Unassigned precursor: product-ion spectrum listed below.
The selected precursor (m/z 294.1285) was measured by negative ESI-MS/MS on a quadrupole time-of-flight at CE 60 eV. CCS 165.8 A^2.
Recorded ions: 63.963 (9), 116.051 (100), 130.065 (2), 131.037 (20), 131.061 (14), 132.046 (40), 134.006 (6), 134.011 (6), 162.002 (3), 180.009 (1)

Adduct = [M-H]-
Formula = C14H21N3O2S
Smiles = c1(S(=O)(=O)NC(CC)(CC)CN)ccc(C#N)cc1C
Name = N-[3-(aminomethyl)pentan-3-yl]-4-cyano-2-methylbenzene-1-sulfonamide
